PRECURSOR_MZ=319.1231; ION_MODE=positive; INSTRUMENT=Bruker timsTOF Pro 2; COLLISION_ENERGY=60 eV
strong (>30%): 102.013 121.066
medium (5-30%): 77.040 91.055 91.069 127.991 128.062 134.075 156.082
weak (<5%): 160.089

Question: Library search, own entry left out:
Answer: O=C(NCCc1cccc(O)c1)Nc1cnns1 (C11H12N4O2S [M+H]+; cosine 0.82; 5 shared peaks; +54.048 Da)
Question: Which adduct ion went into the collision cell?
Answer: [M+H]+
Question: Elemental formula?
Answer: C15H18N4O2S
Question: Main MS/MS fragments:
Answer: 121.066 C8H9O+, 102.013 C2H4N3S+, 77.040 C6H5+
Question: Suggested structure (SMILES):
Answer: COc1ccc(C2(NC(=O)Nc3nncs3)CCCC2)cc1
